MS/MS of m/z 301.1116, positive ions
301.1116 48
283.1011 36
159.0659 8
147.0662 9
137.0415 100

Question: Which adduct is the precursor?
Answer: [M+H]+
Question: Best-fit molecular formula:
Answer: C15H16N4OS
Question: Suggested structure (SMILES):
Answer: C(C)(O)(CNc1ncnc2cnccc12)Cc1ccsc1
Question: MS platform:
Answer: Orbitrap ID-X
Question: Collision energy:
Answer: NCE 20
